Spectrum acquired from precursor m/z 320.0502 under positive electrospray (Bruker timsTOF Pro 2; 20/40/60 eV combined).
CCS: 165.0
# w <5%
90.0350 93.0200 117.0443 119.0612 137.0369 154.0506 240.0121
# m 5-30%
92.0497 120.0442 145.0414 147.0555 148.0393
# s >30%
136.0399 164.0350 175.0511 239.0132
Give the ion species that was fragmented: [M+H]+. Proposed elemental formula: C11H11F2N3O4S. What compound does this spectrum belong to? methyl 1-[(2,2-difluoroethyl)sulfamoyl]imidazo[1,5-a]pyridine-6-carboxylate. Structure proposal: COC(=O)c1ccc2c(S(=O)(=O)NCC(F)F)ncn2c1.
